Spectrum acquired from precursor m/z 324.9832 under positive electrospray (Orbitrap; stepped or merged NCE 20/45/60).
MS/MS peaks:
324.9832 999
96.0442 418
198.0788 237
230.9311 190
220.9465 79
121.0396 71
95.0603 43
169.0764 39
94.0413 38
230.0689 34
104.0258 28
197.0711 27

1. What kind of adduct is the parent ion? [M+H]+
2. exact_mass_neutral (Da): 323.9760
3. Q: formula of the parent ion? C12H10IN2O+
4. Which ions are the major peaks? 230.9311 C7H4IO+; 198.0788 C12H10N2O+; 121.0396 C6H5N2O+
5. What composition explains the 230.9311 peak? C7H4IO+
6. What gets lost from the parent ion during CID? I (an iodine radical) to 198.0788
7. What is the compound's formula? C12H9IN2O
8. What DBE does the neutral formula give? 9
9. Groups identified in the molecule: amide; benzene ring; pyridine
10. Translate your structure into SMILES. O=C(Nc1cccnc1)c1cccc(I)c1
11. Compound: 3-iodo-N-(pyridin-3-yl)benzamide
